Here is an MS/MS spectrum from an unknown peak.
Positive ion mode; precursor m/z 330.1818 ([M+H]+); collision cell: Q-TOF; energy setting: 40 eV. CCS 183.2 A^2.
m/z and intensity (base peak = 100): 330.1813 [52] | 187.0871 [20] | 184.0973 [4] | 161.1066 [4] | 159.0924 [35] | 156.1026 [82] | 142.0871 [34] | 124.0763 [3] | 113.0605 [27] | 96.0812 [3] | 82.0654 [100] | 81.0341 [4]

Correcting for [M+H]+, the parent compound comes out at 330.1818 - 1.0073 = 329.1745 Da.
10 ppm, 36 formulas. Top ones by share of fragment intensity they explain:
C9H25FN7O3P +1.4 ppm, 95%
C18H23N3O3 +1.8 ppm, 99%
C12H24N7O2P +4.9 ppm, 92%
Of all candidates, C18H23N3O3 explains the product ions best (+1.8 ppm, RDBE 9).
Working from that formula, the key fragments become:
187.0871 C11H11N2O+, loss of C7H13NO2
184.0973 C9H14NO3+, loss of C9H10N2
161.1066 C10H13N2+, loss of C8H11NO3
159.0924 C10H11N2+, loss of C8H13NO3
156.1026 C8H14NO2+, loss of C10H10N2O
142.0871 C7H12NO2+, loss of C11H12N2O
113.0605 C6H9O2+, loss of C12H15N3O
82.0654 C5H8N+, loss of C13H16N2O3
81.0341 C5H5O+, loss of C13H19N3O2
For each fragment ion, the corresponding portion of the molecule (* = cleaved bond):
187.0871 *C(=O)Cn1cnc2cc(C)c(C)cc21
184.0973 *CC(=O)N1CCC(C(=O)OC)CC1
161.1066 *Cn1cnc2cc(C)c(C)cc21
159.0924 *Cn1cnc2cc(C)c(C)cc21
What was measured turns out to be COC(=O)C1CCN(C(=O)Cn2cnc3cc(C)c(C)cc32)CC1, i.e. C18H23N3O3.
